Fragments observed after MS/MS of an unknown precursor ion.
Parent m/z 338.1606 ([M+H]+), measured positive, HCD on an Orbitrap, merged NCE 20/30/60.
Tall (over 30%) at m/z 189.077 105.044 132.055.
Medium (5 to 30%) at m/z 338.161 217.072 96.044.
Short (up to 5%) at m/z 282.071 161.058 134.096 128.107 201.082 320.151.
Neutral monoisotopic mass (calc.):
337.1539
Formula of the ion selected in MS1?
C18H20N5O2+
Write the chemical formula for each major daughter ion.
217.072 C10H9N4O2+, 189.077 C9H9N4O+
Assignment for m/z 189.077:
C9H9N4O+
Going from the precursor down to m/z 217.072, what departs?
C8H11N
What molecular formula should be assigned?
C18H19N5O2
Ring/double-bond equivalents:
12
Which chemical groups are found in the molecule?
amide, benzene ring, pyridine
Annotated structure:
O=C(Cn1nc(-c2ccccn2)n(C)c1=O)Nc1cccc(C)c1C
